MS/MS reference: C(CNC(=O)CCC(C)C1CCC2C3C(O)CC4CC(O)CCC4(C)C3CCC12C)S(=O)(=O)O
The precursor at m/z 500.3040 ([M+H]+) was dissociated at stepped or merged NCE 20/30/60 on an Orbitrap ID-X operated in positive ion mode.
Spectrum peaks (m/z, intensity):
mz,intensity
81.070,29
93.070,28
95.085,31
105.070,23
107.085,33
119.086,28
121.101,23
126.022,100
133.101,29
147.117,23
159.117,21
175.148,21
201.164,34
208.064,35
215.180,25
464.284,55
